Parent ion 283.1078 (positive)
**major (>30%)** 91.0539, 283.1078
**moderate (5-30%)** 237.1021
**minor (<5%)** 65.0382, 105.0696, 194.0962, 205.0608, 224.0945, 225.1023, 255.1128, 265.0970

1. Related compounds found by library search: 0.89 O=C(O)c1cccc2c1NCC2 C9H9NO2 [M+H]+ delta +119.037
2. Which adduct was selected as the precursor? [M+H]+
3. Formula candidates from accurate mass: C16H14N2O3 (+0.3 ppm), C9H14N8OS (-2.1 ppm), C10H15N6O2P (+3.9 ppm), C11H23ClN2S2 (+5.0 ppm); 17 CHNOPSFCl formulas within 5 ppm
4. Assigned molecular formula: C16H14N2O3
5. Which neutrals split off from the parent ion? H2O (water) to 265.0970, CO (carbon monoxide) to 255.1128, CH2O2 (formic acid (or H2O + CO)) to 237.1021
6. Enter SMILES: O=C(O)COc1nn(Cc2ccccc2)c2ccccc12
7. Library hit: bendazac
8. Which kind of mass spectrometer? Orbitrap ID-X
9. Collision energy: merged NCE 20/30/60
